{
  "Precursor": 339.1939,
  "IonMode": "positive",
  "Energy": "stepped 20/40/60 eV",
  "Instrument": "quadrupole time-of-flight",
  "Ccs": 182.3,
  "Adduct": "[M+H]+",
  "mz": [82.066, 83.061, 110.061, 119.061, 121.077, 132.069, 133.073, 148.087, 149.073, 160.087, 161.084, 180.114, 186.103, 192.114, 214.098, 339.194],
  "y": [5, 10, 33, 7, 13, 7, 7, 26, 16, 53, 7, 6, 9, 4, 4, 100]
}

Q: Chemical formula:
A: C18H22N6O
Q: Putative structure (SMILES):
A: CN1C(=O)CC(CNc2nc3ccccc3n2C)C1c1nccn1C
